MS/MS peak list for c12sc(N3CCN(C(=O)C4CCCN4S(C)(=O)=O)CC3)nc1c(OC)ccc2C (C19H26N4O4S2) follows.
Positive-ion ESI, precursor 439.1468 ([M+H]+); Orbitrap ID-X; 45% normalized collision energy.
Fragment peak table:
70.0649 29
148.0424 100
194.0509 2
195.0587 3
264.1164 8
291.1038 2
439.1463 13
